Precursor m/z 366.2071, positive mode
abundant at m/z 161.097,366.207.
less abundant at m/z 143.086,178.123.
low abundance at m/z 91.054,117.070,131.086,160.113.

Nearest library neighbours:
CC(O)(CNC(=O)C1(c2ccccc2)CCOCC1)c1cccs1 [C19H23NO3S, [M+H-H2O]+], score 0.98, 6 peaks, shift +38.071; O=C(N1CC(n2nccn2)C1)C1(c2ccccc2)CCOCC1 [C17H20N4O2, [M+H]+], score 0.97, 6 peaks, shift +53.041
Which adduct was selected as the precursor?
[M+H]+
Which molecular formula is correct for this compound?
C23H27NO3
Product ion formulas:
178.123 C11H16NO+, 161.097 C11H13O+, 160.113 C11H14N+, 143.086 C11H11+
Which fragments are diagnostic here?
91.054 = benzyl/tropylium
Write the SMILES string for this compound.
CC1CN(C(=O)C2(c3ccccc3)CCOCC2)CC(c2ccccc2)O1
MS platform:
Bruker timsTOF Pro 2
Energy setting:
20 eV
Collision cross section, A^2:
183.6
